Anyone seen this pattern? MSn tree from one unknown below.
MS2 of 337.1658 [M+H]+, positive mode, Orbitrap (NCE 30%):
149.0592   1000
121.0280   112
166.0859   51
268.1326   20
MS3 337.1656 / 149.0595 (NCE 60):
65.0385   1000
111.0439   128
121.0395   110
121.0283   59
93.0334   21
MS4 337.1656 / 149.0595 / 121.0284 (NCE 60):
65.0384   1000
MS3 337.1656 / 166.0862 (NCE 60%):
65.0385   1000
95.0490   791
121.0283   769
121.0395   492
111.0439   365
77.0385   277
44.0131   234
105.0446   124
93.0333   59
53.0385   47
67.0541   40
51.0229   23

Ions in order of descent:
C19H21N4O2+, minus C10H12N4 gives C9H9O2+, minus C2H4 gives C7H5O2+
C19H21N4O2+, minus C10H9N3 gives C9H12NO2+
1. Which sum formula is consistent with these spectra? C19H20N4O2
2. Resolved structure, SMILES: c1cnn(CC(NC(=O)c2ccc(OCC)cc2)c2ccccc2)n1
